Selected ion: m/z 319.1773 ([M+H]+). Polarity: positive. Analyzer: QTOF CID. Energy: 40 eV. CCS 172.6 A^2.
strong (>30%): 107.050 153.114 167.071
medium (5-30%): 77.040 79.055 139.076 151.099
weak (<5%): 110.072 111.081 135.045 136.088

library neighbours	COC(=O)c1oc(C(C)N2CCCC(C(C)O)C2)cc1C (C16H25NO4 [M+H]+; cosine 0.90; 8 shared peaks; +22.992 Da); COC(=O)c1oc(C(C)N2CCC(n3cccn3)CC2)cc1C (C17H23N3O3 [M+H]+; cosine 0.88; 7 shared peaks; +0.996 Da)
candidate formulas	C9H22N10OS (+0.5 ppm), C13H23FN4O4 (-1.0 ppm), C16H22N4O3 (+2.6 ppm), C13H26ClF3N2O (+4.6 ppm), C13H26N4O3S (-8.0 ppm); 23 CHNOPSFCl formulas within 10 ppm
formula	C16H22N4O3
rdbe	8
smiles	COC(=O)c1oc(C(C)N2CCC(c3nnc[nH]3)CC2)cc1C
